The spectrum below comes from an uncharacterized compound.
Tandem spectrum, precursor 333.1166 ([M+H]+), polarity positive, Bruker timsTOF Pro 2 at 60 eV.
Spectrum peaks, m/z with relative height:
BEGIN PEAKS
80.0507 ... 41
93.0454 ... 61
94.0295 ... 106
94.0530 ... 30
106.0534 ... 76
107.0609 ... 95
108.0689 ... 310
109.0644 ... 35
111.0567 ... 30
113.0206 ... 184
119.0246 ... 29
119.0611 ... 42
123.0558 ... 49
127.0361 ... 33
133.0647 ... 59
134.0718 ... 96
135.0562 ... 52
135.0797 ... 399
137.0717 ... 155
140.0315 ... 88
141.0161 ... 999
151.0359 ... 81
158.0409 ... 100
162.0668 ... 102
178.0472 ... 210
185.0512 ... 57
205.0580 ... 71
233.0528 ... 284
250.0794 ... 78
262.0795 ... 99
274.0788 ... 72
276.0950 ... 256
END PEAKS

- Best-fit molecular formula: C16H14F2N4O2
- In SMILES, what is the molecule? O=C1CN(c2ccc(NC(=O)c3cc(F)ccc3F)cn2)CCN1
- Which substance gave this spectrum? 2,5-difluoro-N-[6-(3-oxopiperazin-1-yl)pyridin-3-yl]benzamide
